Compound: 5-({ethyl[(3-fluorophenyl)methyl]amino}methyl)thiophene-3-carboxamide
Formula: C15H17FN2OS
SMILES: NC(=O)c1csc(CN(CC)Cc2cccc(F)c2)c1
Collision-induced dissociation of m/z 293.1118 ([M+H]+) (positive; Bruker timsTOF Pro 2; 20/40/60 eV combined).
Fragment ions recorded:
above 30% of base peak: 113.006,140.017. 5-30%: 85.011,142.014. below 5%: 94.995,97.011,109.045,112.022,115.002,152.087,293.112.
